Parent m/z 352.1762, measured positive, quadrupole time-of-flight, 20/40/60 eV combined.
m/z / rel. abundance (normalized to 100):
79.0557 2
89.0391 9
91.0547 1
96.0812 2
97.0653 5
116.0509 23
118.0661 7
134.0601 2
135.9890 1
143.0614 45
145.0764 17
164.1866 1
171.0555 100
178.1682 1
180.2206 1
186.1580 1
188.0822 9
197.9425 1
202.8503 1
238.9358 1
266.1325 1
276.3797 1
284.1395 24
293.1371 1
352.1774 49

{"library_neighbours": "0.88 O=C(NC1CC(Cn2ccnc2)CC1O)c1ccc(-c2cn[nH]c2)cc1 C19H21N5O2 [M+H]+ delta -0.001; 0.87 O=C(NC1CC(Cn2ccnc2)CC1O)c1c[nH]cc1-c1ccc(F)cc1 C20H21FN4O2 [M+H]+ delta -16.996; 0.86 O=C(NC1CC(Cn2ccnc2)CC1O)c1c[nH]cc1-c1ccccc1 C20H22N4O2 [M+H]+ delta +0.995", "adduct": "[M+H]+", "candidate_formulas": "C11H22F5N5O2 (-1.3 ppm), C19H21N5O2 (-1.7 ppm), C10H23FN9O2P (-2.0 ppm), C13H26ClN5O4 (+4.5 ppm), C14H27ClFN5S (+8.4 ppm); 39 CHNOPSFCl formulas within 10 ppm", "formula": "C19H21N5O2", "groups": "amide, alcohol, benzene ring, imidazole", "smiles": "O=C(NC1CC(Cn2ccnc2)CC1O)c1ccc(-c2c[nH]cn2)cc1", "name": "rac-N-[(1R,2R)-2-hydroxy-4-[(1H-imidazol-1-yl)methyl]cyclopentyl]-4-(1H-imidazol-4-yl)benzamide"}
